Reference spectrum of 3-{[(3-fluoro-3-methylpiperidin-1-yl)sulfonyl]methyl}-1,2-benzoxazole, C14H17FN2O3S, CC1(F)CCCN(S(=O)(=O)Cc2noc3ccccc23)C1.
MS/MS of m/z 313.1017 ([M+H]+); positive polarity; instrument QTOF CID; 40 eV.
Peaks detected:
81.059,16[C5H7N+]  87.978,5  97.089,100[C6H11N+]  104.050,27[C7H6N+]  105.035,13  106.065,13[C7H8N+]  110.097,19  120.045,4[C7H6NO+]  132.046,100
